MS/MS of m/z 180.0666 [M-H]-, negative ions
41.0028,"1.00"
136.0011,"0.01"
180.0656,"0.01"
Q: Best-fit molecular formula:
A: C9H11NO3
Q: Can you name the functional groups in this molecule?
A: carboxylic acid
Q: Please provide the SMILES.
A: O=C(O)c1cc(C2CCCC2)no1
Q: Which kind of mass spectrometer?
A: Orbitrap ID-X
Q: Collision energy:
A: NCE 20
